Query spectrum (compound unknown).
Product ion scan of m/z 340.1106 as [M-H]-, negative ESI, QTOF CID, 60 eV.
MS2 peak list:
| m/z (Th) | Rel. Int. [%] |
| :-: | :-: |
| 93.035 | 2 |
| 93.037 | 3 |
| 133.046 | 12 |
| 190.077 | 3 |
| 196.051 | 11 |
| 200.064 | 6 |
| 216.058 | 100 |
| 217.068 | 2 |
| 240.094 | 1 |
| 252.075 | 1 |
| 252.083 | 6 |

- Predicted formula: C18H16FN3O3
- In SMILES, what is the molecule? c1(-c2cc(NC(=O)c3occ4c3CCOC4)[nH]n2)cc(C)ccc1F
